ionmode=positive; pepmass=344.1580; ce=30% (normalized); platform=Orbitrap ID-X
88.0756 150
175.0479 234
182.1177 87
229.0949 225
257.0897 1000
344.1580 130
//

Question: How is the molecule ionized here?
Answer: [M+H]+
Question: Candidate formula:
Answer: C16H20F3N3O2
Question: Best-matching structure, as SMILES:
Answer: O=C(C1CCN(c2ncccc2C(F)(F)F)CC1)N1CCOCC1
Question: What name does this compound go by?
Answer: 4-{1-[3-(trifluoromethyl)pyridin-2-yl]piperidine-4-carbonyl}morpholine
